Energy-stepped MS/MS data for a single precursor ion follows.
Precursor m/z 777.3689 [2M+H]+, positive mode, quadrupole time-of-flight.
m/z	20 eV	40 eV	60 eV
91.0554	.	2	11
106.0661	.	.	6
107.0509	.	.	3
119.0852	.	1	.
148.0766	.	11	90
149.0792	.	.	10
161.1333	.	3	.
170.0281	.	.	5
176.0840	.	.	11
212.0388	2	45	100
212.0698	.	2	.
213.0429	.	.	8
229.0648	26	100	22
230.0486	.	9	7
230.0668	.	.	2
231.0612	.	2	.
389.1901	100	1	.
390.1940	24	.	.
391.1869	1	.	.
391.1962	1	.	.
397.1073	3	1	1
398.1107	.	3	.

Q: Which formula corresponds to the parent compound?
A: C21H28N2O3S
Q: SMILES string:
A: CCCC(CCc1ccccc1)NS(=O)(=O)c1ccc(C)c(NC(C)=O)c1
